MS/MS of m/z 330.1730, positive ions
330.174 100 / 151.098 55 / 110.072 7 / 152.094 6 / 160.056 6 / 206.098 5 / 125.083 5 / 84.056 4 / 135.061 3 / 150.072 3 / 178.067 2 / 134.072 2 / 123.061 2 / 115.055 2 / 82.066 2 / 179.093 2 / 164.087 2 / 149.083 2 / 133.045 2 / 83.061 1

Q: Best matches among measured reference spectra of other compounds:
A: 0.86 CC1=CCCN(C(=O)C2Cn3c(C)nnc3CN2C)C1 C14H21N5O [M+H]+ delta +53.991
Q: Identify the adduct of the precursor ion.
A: [M+H]+
Q: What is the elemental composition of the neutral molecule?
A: C17H20FN5O
Q: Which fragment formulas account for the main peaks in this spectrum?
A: 206.098 C12H13FNO+, 160.056 C10H7FN+, 151.098 C7H11N4+, 135.061 C9H8F+, 125.083 C5H9N4+, 84.056 C3H6N3+
Q: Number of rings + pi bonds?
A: 10
Q: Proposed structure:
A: O=C(C1Cn2c(C)nnc2CN1C)N1CCc2cc(F)ccc2C1
Q: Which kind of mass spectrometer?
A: Bruker timsTOF Pro 2
Q: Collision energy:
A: stepped 20/40/60 eV
Q: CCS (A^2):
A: 177.5
